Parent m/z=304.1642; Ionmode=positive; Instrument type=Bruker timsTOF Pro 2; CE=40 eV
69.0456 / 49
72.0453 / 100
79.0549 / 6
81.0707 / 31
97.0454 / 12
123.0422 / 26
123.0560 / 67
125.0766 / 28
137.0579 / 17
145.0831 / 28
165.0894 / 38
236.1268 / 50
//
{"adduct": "[M+H]+", "candidate_formulas": "C10H22N7O2P (-1.1 ppm), C14H20F3N3O (+3.6 ppm), C16H21N3O3 (-4.5 ppm), C9H21N9OS (-6.8 ppm), C13H22FN3O4 (-8.3 ppm); 22 CHNOPSFCl formulas within 10 ppm", "formula": "C14H20F3N3O", "fragments": "236.1268 C11H17F3NO+; 165.0894 C8H12F3+; 145.0831 C8H11F2+; 125.0766 C8H10F+; 123.0560 C6H7N2O+; 81.0707 C6H9+; 72.0453 C3H6NO+; 69.0456 C3H5N2+", "smiles": "O=C(CCn1cccn1)NC1CCCCC1CC(F)(F)F"}
